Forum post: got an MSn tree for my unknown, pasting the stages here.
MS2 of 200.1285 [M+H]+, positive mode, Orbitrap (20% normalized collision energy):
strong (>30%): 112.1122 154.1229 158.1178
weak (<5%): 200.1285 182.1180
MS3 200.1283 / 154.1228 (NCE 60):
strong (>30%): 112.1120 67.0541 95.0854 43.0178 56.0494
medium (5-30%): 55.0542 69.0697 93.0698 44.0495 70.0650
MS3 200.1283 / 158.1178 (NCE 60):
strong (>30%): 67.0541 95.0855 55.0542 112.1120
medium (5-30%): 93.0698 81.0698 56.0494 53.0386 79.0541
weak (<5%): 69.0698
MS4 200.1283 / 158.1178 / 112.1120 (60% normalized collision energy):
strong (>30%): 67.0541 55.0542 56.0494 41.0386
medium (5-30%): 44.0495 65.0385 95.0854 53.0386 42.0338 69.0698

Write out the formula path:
C10H18NO3+, minus CH2O2 gives C9H16NO+
C10H18NO3+, minus C2H2O gives C8H16NO2+, minus CH2O2 gives C7H14N+
State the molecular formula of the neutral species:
C10H17NO3
Identify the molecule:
1-acetamidocycloheptane-1-carboxylic acid
What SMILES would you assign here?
C(C)(=O)NC1(C(=O)O)CCCCCC1
